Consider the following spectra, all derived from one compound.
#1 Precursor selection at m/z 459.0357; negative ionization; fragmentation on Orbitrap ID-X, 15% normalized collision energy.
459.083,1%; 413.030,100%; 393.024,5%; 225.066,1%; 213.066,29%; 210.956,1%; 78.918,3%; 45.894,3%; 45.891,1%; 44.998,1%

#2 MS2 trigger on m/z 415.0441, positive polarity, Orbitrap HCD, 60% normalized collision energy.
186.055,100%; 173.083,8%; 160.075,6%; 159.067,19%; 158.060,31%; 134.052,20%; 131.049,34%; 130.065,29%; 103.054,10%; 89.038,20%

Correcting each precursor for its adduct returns 414.0375 from 459.0357 as [M+HCOO]-, 414.0368 from 415.0441 as [M+H]+.
Q: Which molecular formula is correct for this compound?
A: C20H16BrFN2O2
Q: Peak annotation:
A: from the [M+HCOO]- precursor, 413.030 C20H15BrFN2O2-; 393.024 C20H14BrN2O2-; 213.066 C12H9N2O2-; 78.918 Br-
Q: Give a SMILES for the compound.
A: c1(Br)ccc(C2CC2NC(=O)c2cn(C)c(=O)c3ccccc23)cc1F
